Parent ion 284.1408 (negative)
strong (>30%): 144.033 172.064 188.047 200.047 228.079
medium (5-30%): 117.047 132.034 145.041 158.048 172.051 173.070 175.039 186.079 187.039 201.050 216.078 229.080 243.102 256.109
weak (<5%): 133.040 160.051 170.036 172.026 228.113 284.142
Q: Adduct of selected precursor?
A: [M-H]-
Q: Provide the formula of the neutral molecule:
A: C16H19N3O2
Q: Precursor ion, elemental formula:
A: C16H18N3O2-
Q: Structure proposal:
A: C=C(C)CCNC(=O)c1ccc2[nH]c(=O)n(C3CC3)c2c1
Q: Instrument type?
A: Bruker timsTOF Pro 2
Q: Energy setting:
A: 40 eV
Q: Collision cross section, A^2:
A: 177.5
